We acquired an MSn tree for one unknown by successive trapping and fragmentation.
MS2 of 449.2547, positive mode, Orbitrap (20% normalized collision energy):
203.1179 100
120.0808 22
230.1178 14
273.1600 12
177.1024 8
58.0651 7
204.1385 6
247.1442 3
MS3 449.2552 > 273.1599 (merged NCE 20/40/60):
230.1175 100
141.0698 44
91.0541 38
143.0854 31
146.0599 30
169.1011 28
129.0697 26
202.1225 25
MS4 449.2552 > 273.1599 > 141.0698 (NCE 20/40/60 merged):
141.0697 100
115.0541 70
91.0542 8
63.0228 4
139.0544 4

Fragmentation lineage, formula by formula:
C26H33N4O3+ -(C10H12N2O)-> C16H21N2O2+ -(C5H12N2O2)-> C11H9+
In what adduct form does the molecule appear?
[M+H]+
Composition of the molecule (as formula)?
C26H32N4O3
SMILES:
CC(NC(=O)N1CC(c2ccccc2)C2COCCC21)c1ccc(NC(=O)NC2CC2)cc1
